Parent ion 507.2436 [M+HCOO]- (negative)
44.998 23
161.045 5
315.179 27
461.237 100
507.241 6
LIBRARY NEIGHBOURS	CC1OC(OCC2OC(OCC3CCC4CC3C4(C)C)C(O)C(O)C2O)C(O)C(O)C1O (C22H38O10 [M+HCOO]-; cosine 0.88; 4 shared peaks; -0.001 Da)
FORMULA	C22H38O10
FRAGMENTS	461.237 C22H37O10-; 315.179 C16H27O6-; 44.998 CHO2-
CLASS	Organooxygen compounds / Carbohydrates and carbohydrate conjugates
SMILES	CC1=CCC(C(C)(C)OC2OC(COC3OC(C)C(O)C(O)C3O)C(O)C(O)C2O)CC1
INSTRUMENT	Orbitrap ID-X
COLLISION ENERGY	NCE 20%
